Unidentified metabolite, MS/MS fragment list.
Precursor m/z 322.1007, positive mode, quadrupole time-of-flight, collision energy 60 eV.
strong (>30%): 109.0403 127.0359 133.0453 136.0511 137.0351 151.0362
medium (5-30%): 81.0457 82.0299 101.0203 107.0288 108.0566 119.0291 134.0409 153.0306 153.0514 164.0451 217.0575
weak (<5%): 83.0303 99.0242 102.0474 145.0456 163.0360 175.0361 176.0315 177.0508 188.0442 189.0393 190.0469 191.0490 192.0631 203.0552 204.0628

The [M+H]+ assignment implies a neutral mass of 322.1007 - 1.0073 = 321.0934 Da.
Elemental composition C15H13F2N3O3 (+2.9 ppm, RDBE 10), picked from 62 formulas within 10 ppm.
Proposed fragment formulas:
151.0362 C9H5F2+, loss of C6H9N3O3
137.0351 C6H5N2O2+, loss of C9H9F2NO
136.0511 C6H6N3O+, loss of C9H8F2O2
133.0453 C9H6F+, loss of C6H8FN3O3
127.0359 C7H5F2+, loss of C8H9N3O3
Best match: rac-5-{[(1R,2S)-2-(2,3-difluorophenyl)cyclopropyl]carbamoyl}-1-methyl-1H-pyrazole-4-carboxylic acid (C15H13F2N3O3), SMILES Cn1ncc(C(=O)O)c1C(=O)NC1CC1c1cccc(F)c1F
